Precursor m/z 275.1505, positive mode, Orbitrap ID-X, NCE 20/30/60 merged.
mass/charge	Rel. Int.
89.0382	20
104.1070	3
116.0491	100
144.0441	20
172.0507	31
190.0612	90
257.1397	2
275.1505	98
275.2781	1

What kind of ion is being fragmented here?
[M+H]+
Best-fit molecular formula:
C14H18N4O2
Which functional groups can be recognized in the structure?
amide; alcohol; pyridine; pyrazole
Deduced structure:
CC(C)C(CO)NC(=O)c1cc(-c2ccncc2)n[nH]1
